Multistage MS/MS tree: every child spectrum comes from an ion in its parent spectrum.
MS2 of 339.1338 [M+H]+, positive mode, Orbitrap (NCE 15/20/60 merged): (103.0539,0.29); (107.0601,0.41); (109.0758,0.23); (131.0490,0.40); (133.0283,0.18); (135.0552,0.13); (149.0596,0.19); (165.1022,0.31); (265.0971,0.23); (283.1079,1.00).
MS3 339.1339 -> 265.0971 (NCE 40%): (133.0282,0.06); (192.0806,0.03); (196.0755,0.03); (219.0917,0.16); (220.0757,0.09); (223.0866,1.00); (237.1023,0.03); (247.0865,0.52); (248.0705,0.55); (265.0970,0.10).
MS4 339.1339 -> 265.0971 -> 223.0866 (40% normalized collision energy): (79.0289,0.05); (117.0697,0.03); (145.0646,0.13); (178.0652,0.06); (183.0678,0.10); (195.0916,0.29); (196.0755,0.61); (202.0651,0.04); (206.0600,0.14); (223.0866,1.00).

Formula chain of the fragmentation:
C19H19N2O4+ -(C3H6O2)-> C16H13N2O2+ -(C2H2O)-> C14H11N2O+
Formula: C19H18N2O4
Smiles: CCC(=O)Nc1ccc(NC(=O)CC2OC(=O)c3ccccc32)cc1
